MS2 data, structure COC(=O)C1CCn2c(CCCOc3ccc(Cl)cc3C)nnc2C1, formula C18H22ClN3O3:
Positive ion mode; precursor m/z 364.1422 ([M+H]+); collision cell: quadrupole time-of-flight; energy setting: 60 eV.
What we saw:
strong (>30%): 136.0874
medium (5-30%): 134.0717 162.1030 180.0772 194.0927 195.1004
weak (<5%): 78.0345 95.0609
